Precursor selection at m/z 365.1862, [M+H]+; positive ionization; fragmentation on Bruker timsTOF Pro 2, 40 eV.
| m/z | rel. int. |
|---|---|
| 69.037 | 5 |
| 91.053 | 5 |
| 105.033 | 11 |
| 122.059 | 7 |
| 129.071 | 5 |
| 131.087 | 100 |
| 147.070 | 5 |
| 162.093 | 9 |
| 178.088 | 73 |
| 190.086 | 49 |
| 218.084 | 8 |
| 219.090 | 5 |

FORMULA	C22H24N2O3
SMILES	C1(=O)CCCN1c1cccc(OCC(=O)NC2CCCc3ccccc32)c1
